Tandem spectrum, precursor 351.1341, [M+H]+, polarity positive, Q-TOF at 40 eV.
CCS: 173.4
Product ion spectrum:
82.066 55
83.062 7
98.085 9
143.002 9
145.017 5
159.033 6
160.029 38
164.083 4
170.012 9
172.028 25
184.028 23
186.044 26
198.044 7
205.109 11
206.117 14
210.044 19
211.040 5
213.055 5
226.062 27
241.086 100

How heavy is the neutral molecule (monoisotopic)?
350.1258
Ion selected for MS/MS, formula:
C15H20ClN6O2+
Formula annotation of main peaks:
241.086 C10H14ClN4O+, 210.044 C9H9ClN3O+, 205.109 C10H13N4O+, 186.044 C7H9ClN3O+, 184.028 C7H7ClN3O+, 172.028 C6H7ClN3O+, 160.029 C5H7ClN3O+, 82.066 C5H8N+
Best-fit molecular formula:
C15H19ClN6O2
Compound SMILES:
COc1ncc(Cl)c(N2CCN(C)C(c3nc(C4CC4)no3)C2)n1
